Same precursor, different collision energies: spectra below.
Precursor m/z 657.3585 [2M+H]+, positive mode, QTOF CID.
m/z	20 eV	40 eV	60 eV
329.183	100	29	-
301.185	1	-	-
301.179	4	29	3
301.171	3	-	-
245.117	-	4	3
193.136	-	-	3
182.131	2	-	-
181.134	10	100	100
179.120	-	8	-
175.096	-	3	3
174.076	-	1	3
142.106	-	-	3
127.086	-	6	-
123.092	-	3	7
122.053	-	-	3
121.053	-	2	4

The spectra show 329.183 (C15H21N8O+) as the strongest signal at low energy, with 181.134 (C10H17N2O+) taking its place at high energy.
Q: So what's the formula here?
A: C15H20N8O
Q: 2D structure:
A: COCCn1ccnc1C1N(c2nccn3nnnc23)CC1(C)C
Q: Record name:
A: 2-(3,3-dimethyl-1-{[1,2,3,4]tetrazolo[1,5-a]pyrazin-8-yl}azetidin-2-yl)-1-(2-methoxyethyl)-1H-imidazole
